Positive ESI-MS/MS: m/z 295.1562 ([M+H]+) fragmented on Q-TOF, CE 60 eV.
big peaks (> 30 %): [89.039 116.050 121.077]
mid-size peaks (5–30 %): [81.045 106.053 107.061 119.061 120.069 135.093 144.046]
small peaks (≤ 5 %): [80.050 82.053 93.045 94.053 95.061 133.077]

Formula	C17H18N4O
Groups	amide, nitrile, benzene ring, imidazole
Name	4-cyano-N-({5H,6H,7H,8H-imidazo[1,2-a]pyridin-7-yl}methyl)-2-methylbenzamide
Smiles	Cc1cc(C#N)ccc1C(=O)NCC1CCn2ccnc2C1
